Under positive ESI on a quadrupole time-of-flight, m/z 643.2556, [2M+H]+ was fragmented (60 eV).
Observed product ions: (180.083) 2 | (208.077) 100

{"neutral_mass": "321.1237", "formula": "C14H16FN5O3", "fragments": "208.077 C11H11FNO2+", "smiles": "O=C(NCc1n[nH]c(=O)[nH]1)c1ccc(N2CCOCC2)c(F)c1"}
